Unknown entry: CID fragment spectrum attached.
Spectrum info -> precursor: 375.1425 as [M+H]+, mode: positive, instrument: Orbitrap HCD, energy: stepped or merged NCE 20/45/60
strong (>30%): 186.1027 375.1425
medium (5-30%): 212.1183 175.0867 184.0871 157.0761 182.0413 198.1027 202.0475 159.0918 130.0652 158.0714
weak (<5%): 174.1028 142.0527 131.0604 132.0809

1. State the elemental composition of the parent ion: C19H18F3N4O+
2. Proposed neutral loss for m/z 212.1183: C6H4F3NO
3. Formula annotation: C19H17F3N4O
4. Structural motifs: nitrile, pyridine, trifluoromethyl
5. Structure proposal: N#Cc1cc2c(nc1N1CC(Oc3ccnc(C(F)(F)F)c3)C1)CCCC2
